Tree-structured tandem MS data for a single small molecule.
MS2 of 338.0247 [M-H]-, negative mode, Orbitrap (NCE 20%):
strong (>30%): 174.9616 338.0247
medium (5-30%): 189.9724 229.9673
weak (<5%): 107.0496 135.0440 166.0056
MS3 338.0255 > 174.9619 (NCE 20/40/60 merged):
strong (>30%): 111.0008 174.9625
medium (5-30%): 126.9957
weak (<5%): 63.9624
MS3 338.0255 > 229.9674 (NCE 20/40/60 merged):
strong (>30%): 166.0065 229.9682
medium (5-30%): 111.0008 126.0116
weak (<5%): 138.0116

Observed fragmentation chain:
C15H13ClNO4S- -(C9H9NO2)-> C6H4ClO2S-
C15H13ClNO4S- -(C7H8O)-> C8H5ClNO3S-
- Which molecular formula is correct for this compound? C15H14ClNO4S
- Inferred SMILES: Clc1ccc(S(=O)(=O)NCC(=O)OCc2ccccc2)cc1
